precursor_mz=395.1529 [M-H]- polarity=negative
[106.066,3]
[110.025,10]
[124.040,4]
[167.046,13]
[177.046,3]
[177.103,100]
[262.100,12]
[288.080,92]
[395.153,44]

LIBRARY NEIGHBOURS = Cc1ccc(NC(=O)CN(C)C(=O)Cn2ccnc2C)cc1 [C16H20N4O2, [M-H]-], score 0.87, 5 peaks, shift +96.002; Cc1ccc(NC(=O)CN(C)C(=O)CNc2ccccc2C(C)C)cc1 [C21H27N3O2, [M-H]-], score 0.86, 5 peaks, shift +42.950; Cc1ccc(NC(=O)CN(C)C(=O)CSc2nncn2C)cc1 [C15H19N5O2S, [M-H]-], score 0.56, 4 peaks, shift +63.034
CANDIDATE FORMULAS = C21H21FN4O3 (+1.0 ppm), C23H24O6 (+7.3 ppm), C9H18F6N10O (+8.2 ppm); 123 CHNOPSFCl formulas within 10 ppm
FORMULA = C21H21FN4O3
PRECURSOR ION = C21H20FN4O3-
SMILES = Cc1ccc(NC(=O)CN(C)C(=O)CCc2nc(-c3ccc(F)cc3)no2)cc1
INSTRUMENT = Bruker timsTOF Pro 2
COLLISION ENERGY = 20 eV
CCS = 199.6
